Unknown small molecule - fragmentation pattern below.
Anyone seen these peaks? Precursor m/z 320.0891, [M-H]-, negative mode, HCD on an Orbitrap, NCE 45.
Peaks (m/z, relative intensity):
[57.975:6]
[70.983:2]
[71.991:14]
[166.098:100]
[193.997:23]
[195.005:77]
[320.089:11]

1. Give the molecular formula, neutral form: C15H19N3OS2
2. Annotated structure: c1sc(NC(=O)CCC2CCNC2)nc1-c1ccc(C)s1
3. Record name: N-[4-(5-methylthiophen-2-yl)-1,3-thiazol-2-yl]-3-(pyrrolidin-3-yl)propanamide
